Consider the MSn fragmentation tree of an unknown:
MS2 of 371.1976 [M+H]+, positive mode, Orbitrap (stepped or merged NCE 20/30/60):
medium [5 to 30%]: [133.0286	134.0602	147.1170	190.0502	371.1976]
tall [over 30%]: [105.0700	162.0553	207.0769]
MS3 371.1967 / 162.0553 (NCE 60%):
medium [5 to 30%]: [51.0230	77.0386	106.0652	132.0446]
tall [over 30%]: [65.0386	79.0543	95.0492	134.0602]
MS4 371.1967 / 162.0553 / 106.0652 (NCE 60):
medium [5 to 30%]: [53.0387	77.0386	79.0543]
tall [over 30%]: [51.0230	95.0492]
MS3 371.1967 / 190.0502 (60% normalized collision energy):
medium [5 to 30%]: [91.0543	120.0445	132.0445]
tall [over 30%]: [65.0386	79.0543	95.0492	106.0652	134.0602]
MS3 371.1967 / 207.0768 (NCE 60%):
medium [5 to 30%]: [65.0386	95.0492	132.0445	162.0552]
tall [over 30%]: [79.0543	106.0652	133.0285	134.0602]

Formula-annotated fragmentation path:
C21H27N2O4+, minus C12H19NO2 gives C9H8NO2+, minus C2O2 gives C7H8N+
C21H27N2O4+, minus C11H19NO gives C10H8NO3+
C21H27N2O4+, minus C11H16O gives C10H11N2O3+
{"formula": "C21H26N2O4", "class": "Benzoxazinones", "smiles": "Cc1ccccc1CC(C)(C)NCC(O)c1ccc(O)c2c1OCC(=O)N2"}
